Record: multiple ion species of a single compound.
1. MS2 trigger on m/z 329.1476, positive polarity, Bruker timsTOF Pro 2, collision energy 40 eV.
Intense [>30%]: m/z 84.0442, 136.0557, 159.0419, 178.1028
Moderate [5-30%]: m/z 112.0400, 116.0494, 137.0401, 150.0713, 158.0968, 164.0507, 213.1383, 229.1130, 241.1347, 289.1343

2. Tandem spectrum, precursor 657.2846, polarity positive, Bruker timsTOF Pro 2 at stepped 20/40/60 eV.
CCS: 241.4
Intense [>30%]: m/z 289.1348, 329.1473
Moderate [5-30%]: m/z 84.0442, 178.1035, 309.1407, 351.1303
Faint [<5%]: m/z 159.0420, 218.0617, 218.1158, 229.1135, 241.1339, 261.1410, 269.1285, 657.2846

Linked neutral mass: 328.1403 from 329.1476 as [M+H]+; 328.1387 from 657.2846 as [2M+H]+
Formula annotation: C16H19F3N2O2
Which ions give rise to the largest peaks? from the [2M+H]+ precursor, 329.1473 C16H20F3N2O2+, 309.1407 C16H19F2N2O2+, 289.1348 C16H18FN2O2+, 241.1339 C15H17N2O+, 84.0442 C4H6NO+
Candidate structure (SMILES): O=C1CCC(C(=O)NCC(C)(C)c2cccc(C(F)(F)F)c2)N1
Name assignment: N-{2-methyl-2-[3-(trifluoromethyl)phenyl]propyl}-5-oxopyrrolidine-2-carboxamide
